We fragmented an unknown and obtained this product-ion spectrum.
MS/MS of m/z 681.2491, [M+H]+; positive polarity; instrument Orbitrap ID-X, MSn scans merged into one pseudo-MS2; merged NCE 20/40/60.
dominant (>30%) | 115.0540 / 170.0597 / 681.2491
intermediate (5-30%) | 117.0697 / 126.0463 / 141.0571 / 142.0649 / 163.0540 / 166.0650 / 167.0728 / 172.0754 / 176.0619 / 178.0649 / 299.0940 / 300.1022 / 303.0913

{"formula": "C44H32N4O4", "name": "Temoporfin", "smiles": "Oc1cccc(-c2c3nc(c(-c4cccc(O)c4)c4ccc([nH]4)c(-c4cccc(O)c4)c4nc(c(-c5cccc(O)c5)c5ccc2[nH]5)CC4)C=C3)c1"}
